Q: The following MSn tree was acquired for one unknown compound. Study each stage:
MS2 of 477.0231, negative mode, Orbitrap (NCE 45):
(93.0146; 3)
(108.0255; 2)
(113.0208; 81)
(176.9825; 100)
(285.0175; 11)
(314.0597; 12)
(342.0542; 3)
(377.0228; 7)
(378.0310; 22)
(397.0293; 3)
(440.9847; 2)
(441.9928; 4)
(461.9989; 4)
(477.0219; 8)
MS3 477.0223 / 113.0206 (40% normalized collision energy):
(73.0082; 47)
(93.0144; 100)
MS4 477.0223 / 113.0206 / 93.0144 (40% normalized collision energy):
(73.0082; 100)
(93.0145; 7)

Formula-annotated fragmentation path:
C20H12ClF2N4O4S-, minus C14H9ClN4O4S gives C6H3F2-, minus FH gives C6H2F-
Adduct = [M-H]-
Formula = C20H13ClF2N4O4S
Smiles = COc1ncc(-c2ccc3ncc(Cl)c(=O)n3c2)cc1NS(=O)(=O)c1ccc(F)cc1F
Name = PI3K/mTOR Inhibitor-2
